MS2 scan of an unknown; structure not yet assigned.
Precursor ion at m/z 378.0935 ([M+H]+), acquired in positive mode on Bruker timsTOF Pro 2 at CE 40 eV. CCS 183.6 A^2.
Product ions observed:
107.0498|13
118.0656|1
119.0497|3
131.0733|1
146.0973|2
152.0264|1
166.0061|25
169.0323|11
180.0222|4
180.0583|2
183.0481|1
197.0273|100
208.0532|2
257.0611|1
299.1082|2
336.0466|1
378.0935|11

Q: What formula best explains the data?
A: C19H20ClNO3S
Q: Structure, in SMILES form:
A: c1cc(S(C)(=O)=O)cc(C(=O)N2CCCCc3cc(Cl)ccc32)c1C
